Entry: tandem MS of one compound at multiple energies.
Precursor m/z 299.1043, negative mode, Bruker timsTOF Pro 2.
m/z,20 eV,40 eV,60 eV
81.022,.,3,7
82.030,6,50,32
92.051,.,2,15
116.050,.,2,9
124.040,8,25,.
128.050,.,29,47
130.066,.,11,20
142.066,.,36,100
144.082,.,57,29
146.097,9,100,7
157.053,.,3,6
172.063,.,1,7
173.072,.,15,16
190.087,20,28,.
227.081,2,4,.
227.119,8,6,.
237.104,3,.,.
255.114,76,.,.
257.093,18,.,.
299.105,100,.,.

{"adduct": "[M-H]-", "fragments": "257.093 C14H13N2O3-; 255.114 C15H15N2O2-; 190.087 C11H12NO2-; 146.097 C10H12N-; 144.082 C10H10N-; 128.050 C9H6N-; 124.040 C6H6NO2-; 92.051 C6H6N-", "formula": "C16H16N2O4", "smiles": "C1CN(C(=O)c2ncoc2C)c2ccccc2C1CC(=O)O"}
